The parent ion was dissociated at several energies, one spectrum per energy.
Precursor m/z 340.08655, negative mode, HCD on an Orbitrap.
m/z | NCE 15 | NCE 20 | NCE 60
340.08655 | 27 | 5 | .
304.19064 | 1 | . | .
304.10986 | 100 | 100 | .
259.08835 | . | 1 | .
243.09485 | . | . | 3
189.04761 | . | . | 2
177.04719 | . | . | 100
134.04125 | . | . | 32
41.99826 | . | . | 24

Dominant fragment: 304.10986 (C15H15FN3O3-) at low energy, 177.04719 (C9H6FN2O-) at high energy.
- So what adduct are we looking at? [M+Cl]-
- Which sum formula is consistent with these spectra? C15H16FN3O3
- Elucidated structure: NC(=O)C1(O)CCN(C(=O)c2cc3c(F)cccc3[nH]2)CC1
